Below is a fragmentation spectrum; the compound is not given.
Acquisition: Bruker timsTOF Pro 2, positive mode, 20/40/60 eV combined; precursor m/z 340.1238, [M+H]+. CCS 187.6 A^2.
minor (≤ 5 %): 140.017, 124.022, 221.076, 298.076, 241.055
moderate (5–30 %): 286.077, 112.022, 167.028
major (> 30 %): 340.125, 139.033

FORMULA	C17H17N5OS
RDBE	12
SMILES	Cc1csc(-c2cnc(C=Cc3ccnn3CC3CC3)[nH]c2=O)n1
